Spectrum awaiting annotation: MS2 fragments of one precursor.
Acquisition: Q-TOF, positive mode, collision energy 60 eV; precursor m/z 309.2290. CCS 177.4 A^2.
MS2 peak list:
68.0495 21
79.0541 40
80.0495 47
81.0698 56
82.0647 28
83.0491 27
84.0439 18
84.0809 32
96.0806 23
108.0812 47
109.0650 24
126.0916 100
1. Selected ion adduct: [M+H]+
2. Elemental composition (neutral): C16H28N4O2
3. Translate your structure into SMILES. C(#N)C(C)CNC(=O)CC1CCCN(C(=O)NCC(C)C)C1
